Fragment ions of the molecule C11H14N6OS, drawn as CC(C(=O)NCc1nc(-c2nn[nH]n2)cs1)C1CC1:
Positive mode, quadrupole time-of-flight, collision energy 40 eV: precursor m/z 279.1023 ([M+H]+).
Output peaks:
strong (>30%): 138.0126
medium (5-30%): 68.9802 [C3HS+] 69.0709 [C5H9+] 82.9957 [C4H3S+] 97.9937 155.0388 166.0187 [C5H4N5S+]
weak (<5%): 111.0015 [C4H3N2S+]
